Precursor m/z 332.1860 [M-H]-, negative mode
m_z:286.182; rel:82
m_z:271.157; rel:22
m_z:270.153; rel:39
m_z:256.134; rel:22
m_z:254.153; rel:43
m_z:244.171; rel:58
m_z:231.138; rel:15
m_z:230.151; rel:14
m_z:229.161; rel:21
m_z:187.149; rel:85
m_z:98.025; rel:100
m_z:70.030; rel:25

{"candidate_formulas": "C9H25F2N7O4 (-1.0 ppm), C17H29F2NOS (-1.5 ppm), C19H27NO4 (-2.2 ppm), C16H28FNO5 (-5.6 ppm), C12H24F5N5 (-5.7 ppm); 22 CHNOPSFCl formulas within 10 ppm", "formula": "C19H27NO4", "fragments": "286.182 C18H24NO2-; 187.149 C14H19-; 98.025 C4H4NO2-", "smiles": "CC(O)(CNC(=O)c1ccc2c(c1)C(C)(C)CCC2(C)C)C(=O)O", "instrument": "Bruker timsTOF Pro 2", "collision_energy": "60 eV", "ccs": "189.8"}
